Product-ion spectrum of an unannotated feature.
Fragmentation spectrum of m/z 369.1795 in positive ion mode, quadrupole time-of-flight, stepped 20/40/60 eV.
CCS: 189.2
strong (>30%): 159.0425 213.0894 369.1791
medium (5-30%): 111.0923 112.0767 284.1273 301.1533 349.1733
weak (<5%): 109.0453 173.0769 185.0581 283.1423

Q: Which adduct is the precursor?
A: [M+H]+
Q: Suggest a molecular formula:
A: C19H23F3N2O2
Q: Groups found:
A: amide, benzene ring, trifluoromethyl
Q: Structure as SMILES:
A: O=C(NCCNC(=O)C1(c2cccc(C(F)(F)F)c2)CCCC1)C1CC1
